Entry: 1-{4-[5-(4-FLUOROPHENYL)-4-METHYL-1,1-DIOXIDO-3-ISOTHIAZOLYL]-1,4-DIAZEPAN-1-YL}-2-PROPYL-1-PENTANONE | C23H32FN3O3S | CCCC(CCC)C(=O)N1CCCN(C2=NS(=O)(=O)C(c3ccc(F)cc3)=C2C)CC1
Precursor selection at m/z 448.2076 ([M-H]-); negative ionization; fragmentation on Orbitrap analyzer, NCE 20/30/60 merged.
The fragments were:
tall, over 30%: 125.0714 [C6H9N2O-], 213.0275, 312.0956
medium, 5 to 30%: 198.0674, 258.1394 [C15H17FN3-], 269.1397, 380.0837, 384.2428 [C23H31FN3O-], 448.2081
